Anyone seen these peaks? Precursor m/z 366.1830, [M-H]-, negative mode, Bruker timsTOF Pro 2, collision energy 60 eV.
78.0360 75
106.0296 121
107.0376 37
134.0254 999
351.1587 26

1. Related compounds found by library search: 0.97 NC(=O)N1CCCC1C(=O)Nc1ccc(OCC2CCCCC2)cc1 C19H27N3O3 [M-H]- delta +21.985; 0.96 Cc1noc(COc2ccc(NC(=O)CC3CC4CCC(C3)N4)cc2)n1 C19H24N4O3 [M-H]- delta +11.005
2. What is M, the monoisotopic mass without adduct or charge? 367.1896
3. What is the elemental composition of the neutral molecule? C21H25N3O3
4. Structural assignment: COc1ccc(NC(=O)c2ccc(CN3CCCC(C(N)=O)C3)cc2)cc1
